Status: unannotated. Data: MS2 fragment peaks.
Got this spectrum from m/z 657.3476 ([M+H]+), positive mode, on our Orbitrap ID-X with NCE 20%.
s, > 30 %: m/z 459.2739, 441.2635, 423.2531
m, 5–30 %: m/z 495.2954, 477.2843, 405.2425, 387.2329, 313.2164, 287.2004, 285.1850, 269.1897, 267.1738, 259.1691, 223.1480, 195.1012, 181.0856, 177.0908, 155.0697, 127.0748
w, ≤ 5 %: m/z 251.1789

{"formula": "C33H52O13", "smiles": "CC(O)(C(=O)C1CC1(CO)COC1OC(CO)C(O)C(O)C1O)C1C(O)CC2C3CC=C4CC(O)CC(O)C4(C)C3C(O)CC21C"}
